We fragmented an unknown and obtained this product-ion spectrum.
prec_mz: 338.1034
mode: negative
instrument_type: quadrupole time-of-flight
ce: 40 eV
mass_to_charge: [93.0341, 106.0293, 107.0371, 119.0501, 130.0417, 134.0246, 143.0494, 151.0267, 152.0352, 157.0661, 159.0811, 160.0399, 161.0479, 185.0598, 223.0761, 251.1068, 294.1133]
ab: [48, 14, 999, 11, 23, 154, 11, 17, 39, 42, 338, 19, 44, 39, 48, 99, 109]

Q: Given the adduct [M-H]-, what is the neutral mass? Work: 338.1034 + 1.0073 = 339.1107 Da.
69 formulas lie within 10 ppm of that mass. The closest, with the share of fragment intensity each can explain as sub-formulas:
C19H17NO5 0.0 ppm, 100%
C12H17N7O3S -2.0 ppm, 100%
C14H18ClN5O3 +2.5 ppm, 100%
C13H18N5O4P +3.1 ppm, 100%
C12H14FN7O4 +4.6 ppm, 100%
Candidate C19H17NO5 preferred (0.0 ppm, RDBE 12); candidates such as C12H17N7O3S achieve the same coverage only with more heteroatom kinds.
Proposed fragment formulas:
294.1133 C18H16NO3-, loss of carbon dioxide (CO2)
161.0479 C9H7NO2-, loss of C10H9O3
159.0811 C11H11O-, loss of C8H5NO4
134.0246 C7H4NO2-, loss of C12H12O3
93.0341 C6H5O-, loss of C13H11NO4
Interpreted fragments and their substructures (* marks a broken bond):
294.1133 *c1cc(NC(=O)C2CC23CCOc2ccccc23)ccc1O
159.0811 *C1CC12CCOc1ccccc12
Output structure O=C(O)c1cc(NC(=O)C2CC23CCOc2ccccc23)ccc1O, formula C19H17NO5.
